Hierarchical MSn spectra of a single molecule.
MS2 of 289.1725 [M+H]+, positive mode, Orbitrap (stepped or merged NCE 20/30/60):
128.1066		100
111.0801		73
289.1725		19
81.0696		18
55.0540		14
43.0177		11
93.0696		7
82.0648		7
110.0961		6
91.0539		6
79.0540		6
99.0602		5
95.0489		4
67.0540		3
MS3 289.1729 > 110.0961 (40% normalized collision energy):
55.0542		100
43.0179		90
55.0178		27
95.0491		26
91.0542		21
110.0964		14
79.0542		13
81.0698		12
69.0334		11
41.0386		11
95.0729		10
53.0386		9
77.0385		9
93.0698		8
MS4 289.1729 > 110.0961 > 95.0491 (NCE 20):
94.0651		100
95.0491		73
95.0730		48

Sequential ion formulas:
C14H23F2N2O2+ -(C7H11F2NO2)-> C7H12N+
Question: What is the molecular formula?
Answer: C14H22F2N2O2
Question: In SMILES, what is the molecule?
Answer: O=C(NC1CCC(F)(F)CC1)NC1CC12CCOCC2
